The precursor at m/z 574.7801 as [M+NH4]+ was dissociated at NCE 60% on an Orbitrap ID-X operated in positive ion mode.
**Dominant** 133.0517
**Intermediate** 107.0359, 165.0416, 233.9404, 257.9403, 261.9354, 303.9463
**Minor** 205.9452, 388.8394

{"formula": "C9H6I3NO3", "smiles": "CC(=O)Nc1c(I)cc(I)c(C(=O)O)c1I", "name": "Acetrizoic acid"}
